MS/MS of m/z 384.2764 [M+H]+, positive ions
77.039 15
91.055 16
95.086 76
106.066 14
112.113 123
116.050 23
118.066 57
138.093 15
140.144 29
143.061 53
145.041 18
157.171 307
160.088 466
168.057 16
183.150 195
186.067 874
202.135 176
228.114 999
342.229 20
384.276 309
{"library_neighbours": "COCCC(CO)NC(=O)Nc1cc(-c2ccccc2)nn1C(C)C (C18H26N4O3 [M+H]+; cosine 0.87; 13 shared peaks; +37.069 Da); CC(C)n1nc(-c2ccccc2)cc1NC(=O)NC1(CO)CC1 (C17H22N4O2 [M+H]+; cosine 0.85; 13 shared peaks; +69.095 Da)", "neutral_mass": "383.2685", "formula": "C22H33N5O", "smiles": "C(=O)(Nc1cc(-c2ccccc2)nn1C(C)C)NC1CCC(CN(C)C)CC1", "name": "1-{4-[(dimethylamino)methyl]cyclohexyl}-3-[3-phenyl-1-(propan-2-yl)-1H-pyrazol-5-yl]urea", "instrument": "Bruker timsTOF Pro 2", "collision_energy": "20/40/60 eV combined", "ccs": "207.1"}
